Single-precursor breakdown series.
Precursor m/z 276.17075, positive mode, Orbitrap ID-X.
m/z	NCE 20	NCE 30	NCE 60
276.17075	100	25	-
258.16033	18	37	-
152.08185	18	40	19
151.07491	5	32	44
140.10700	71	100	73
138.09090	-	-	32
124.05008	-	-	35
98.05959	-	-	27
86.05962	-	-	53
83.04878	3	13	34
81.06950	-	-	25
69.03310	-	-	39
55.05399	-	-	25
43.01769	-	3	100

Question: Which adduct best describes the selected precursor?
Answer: [M+H]+
Question: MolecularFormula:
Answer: C15H21N3O2
Question: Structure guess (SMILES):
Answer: CCc1[nH]nc(NC(=O)c2cc(C(C)C)oc2C)c1C
Question: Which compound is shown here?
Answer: N-(3-ethyl-4-methyl-1H-pyrazol-5-yl)-2-methyl-5-(propan-2-yl)furan-3-carboxamide
